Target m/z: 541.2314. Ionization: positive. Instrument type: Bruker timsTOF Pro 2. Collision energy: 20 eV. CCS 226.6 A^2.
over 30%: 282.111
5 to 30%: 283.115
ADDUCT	[2M+Na]+
FORMULA	C15H17NO3
RDBE	8
